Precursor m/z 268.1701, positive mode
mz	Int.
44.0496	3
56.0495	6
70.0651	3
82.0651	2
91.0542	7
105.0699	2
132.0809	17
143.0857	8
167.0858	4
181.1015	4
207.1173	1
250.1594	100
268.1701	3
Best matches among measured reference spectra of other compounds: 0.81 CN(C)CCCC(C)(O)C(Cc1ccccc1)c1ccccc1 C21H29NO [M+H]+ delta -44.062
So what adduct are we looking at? [M+H]+
Suggest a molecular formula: C18H21NO
In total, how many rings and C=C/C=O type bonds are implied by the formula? 9
Can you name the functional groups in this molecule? alcohol, secondary amine, benzene ring, piperidine
Annotation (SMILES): OC(c1ccccc1)(c1ccccc1)C1CCNCC1
Which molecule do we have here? Azacyclonol
Instrument: Orbitrap ID-X
CE: 20% (normalized)
